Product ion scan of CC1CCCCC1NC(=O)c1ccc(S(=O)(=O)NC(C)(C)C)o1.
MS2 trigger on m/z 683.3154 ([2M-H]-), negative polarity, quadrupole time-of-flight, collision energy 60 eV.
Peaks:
large, 30-100% at m/z 341.1536.
medium, 5-30% at m/z 206.1187.
small, 0-5% at m/z 136.0435 / 202.0545 / 277.1922.
